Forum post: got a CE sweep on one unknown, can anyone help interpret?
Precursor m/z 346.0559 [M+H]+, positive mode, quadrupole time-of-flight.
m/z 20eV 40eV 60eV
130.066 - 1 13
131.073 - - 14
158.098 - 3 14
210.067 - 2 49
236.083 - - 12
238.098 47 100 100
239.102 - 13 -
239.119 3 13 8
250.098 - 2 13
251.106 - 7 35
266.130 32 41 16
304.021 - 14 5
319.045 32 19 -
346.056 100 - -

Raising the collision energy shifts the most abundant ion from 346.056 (C16H17BrN3O+) to 238.098 (C14H12N3O+).
Which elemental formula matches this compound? C16H16BrN3O. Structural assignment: CCc1cc(Br)cc2c1N(C(=O)c1cncnc1)CCC2. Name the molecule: 6-bromo-8-ethyl-1-(pyrimidine-5-carbonyl)-1,2,3,4-tetrahydroquinoline.
